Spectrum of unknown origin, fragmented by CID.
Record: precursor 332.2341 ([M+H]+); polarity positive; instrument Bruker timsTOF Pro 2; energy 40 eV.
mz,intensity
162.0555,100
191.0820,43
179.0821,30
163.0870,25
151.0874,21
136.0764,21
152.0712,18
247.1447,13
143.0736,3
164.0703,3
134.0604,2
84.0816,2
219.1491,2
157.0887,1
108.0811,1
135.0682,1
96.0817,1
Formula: C19H29N3O2. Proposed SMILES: Cc1cn(C)c(CC(=O)N2CCCC2C)c1C(=O)N1CCCC1C.
